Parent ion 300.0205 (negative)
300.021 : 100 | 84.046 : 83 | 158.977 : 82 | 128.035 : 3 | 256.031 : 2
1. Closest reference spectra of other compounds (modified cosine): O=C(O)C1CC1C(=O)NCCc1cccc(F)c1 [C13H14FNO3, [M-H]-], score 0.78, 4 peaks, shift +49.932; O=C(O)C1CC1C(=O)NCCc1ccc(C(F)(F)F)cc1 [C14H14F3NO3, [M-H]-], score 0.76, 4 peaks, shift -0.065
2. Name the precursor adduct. [M-H]-
3. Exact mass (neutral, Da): 301.0272
4. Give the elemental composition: C13H13Cl2NO3
5. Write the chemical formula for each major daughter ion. 158.977 C7H5Cl2-, 128.035 C5H6NO3-, 84.046 C4H6NO-
6. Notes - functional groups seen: carboxylic acid, amide, benzene ring, aryl chloride
7. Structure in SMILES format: O=C(O)C1(C(=O)NCCc2ccc(Cl)cc2Cl)CC1
8. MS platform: Bruker timsTOF Pro 2
9. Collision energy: 20/40/60 eV combined
10. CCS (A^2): 168.9
